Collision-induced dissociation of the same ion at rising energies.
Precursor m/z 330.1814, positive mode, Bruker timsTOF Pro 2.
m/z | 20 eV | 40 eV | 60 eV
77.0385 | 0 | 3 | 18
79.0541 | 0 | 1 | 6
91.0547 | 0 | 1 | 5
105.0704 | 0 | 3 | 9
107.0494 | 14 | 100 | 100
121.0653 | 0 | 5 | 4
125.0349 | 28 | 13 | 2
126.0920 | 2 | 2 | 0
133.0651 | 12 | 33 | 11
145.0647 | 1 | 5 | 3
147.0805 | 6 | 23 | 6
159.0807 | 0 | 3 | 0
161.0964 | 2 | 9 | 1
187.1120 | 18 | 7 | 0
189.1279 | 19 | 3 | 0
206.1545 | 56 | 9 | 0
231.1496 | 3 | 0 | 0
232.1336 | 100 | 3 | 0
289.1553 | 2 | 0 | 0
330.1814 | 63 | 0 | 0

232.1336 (C14H18NO2+) is most intense at low collision energy but is overtaken by 107.0494 (C7H7O+) at high collision energy.
Q: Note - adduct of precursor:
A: [M+H]+
Q: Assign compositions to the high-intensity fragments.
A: 232.1336 C14H18NO2+; 206.1545 C13H20NO+; 189.1279 C13H17O+; 187.1120 C13H15O+; 147.0805 C10H11O+; 133.0651 C9H9O+; 125.0349 C5H5N2O2+; 107.0494 C7H7O+
Q: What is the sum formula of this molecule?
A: C18H23N3O3
Q: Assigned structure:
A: Cc1cc(NC(=O)N2CCC(CCc3ccc(O)cc3)CC2)on1
